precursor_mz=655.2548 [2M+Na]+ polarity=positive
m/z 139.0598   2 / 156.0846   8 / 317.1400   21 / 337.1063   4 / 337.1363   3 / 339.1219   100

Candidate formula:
C19H16N4O
Can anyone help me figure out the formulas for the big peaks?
339.1219 C19H16N4NaO+
Which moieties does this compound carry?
benzene ring, pyrimidine
Deduced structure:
n12cnc3ccccc3c1nc(=O)c(-c1ccc(C(C)C)cc1)n2
Annotated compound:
3-[4-(propan-2-yl)phenyl]-2H-[1,2,4]triazino[2,3-c]quinazolin-2-one
Instrument:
Bruker timsTOF Pro 2
Collision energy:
40 eV
Collision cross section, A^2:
259.2
